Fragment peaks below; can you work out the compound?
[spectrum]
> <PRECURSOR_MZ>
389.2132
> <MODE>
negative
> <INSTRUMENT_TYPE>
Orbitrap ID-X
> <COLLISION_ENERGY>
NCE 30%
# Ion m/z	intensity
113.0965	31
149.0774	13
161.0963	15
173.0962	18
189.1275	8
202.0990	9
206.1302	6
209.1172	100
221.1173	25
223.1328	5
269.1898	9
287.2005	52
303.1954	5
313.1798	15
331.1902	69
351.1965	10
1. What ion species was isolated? [M-H]-
2. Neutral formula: C20H32F2O5
3. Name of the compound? Prostan-1-oic acid, 16,16-difluoro-11-hydroxy-9,15-dioxo-, (11alpha)-
4. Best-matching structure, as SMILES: CCCCC(F)(F)C(=O)CCC1C(O)CC(=O)C1CCCCCCC(=O)O
